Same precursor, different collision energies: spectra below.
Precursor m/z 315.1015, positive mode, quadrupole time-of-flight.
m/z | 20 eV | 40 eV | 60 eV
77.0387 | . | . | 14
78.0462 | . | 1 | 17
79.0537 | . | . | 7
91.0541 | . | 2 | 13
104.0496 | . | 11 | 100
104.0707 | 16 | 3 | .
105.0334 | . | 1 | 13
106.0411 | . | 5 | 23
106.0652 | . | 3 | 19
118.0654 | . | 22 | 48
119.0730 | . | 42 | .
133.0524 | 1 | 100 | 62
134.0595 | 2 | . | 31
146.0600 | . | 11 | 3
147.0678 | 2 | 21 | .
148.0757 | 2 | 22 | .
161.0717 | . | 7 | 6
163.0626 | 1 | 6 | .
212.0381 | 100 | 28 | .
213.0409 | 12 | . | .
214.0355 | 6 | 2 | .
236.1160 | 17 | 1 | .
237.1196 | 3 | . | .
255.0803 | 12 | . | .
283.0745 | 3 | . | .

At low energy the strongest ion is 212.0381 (C9H10NO3S+), but at high energy 104.0496 (C7H6N+) outgrows it.
ADDUCT	[M+H]+
FORMULA	C13H18N2O5S
SMILES	Cc1ccc(NS(C)(=O)=O)c(C(=O)NC(C)C(=O)OC)c1
